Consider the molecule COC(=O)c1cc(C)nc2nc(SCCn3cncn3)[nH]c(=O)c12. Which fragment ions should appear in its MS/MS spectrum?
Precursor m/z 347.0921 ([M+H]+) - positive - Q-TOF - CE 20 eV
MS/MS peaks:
246.034 0.46; 278.060 1.00; 347.092 0.15
CCS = 174.7
